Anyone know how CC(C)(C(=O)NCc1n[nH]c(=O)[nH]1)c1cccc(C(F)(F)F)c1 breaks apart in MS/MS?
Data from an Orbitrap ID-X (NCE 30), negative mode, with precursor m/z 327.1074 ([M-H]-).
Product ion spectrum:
[96.0198, 15] [C3H2N3O-] [139.0256, 100] [C4H3N4O2-] [161.0215, 10] [187.0734, 13] [C10H10F3-] [193.0166, 10] [327.1060, 35] [C14H14F3N4O2-]
